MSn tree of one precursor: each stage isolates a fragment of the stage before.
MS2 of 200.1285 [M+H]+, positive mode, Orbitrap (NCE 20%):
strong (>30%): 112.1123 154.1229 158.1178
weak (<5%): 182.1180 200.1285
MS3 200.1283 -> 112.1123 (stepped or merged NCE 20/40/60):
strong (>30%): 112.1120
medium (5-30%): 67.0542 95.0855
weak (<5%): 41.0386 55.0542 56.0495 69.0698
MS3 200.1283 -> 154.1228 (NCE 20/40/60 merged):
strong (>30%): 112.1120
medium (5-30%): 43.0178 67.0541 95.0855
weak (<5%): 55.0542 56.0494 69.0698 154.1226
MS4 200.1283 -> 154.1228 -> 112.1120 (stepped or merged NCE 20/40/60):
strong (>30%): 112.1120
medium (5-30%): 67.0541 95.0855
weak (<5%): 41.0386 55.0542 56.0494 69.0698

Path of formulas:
C10H18NO3+ -(C3H4O3)-> C7H14N+
C10H18NO3+ -(CH2O2)-> C9H16NO+ -(C2H2O)-> C7H14N+
Which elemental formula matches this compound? C10H17NO3. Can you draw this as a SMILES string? CC(=O)NC1(C(=O)O)CCCCCC1.
